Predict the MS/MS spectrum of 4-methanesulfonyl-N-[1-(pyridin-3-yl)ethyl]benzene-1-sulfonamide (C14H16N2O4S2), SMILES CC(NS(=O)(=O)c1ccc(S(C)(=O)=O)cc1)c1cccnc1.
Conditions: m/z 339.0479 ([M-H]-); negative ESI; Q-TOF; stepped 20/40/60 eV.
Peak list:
78.986 22 CH3O2S-
139.994 73 C6H4O2S-
155.017 181 C7H7O2S-
155.989 24
171.013 141
196.044 51
197.072 32
218.980 110 C7H7O4S2-
245.039 55 C12H9N2O2S-
260.063 83 C13H12N2O2S-
275.086 169
339.049 999 C14H15N2O4S2-
